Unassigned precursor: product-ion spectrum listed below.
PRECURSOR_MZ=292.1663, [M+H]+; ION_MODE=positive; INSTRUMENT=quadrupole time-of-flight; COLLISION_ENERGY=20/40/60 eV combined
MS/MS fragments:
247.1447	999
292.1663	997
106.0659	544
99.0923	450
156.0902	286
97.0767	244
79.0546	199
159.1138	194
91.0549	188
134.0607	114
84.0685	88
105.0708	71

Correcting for [M+H]+, the parent compound comes out at 292.1663 - 1.0073 = 291.1590 Da.
Exam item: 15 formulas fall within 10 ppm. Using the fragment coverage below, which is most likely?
C8H21N9OS +0.2 ppm, 91%
C12H22FN3O4 -1.4 ppm, 73%
C15H21N3O3 +2.5 ppm, 100%
C9H22N7O2P +6.1 ppm, 97%
C8H18FN9O2 +7.8 ppm, 97%
Taking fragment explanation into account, C15H21N3O3 ranks highest (+2.5 ppm; RDBE 7).
The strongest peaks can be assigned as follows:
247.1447 C14H19N2O2+, loss of formamide (or NH3 + CO) (CH3NO)
159.1138 C7H15N2O2+, loss of C8H7NO
156.0902 C7H12N2O2+, loss of C8H10NO
134.0607 C8H8NO+, loss of C7H14N2O2
106.0659 C7H8N+, loss of C8H14N2O3
99.0923 C5H11N2+, loss of C10H11NO3
97.0767 C5H9N2+, loss of C10H13NO3
91.0549 C7H7+, loss of C8H15N3O3; benzyl/tropylium
79.0546 C6H7+, loss of C9H15N3O3
Each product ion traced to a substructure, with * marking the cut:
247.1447 *C(c1ccccc1)N1CCN(CC(=O)OC)CC1
159.1138 *N1CCN(CC(=O)OC)CC1
156.0902 *N1CCN(CC(=O)OC)CC1
134.0607 *C(C(N)=O)c1ccccc1
Taken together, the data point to methyl 2-{4-[carbamoyl(phenyl)methyl]piperazin-1-yl}acetate (C15H21N3O3; O(C)C(=O)CN1CCN(C(C(N)=O)c2ccccc2)CC1).
